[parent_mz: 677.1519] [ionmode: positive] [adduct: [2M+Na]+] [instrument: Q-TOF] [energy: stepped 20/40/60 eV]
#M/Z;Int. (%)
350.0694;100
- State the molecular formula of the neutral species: C14H18ClN3O2S
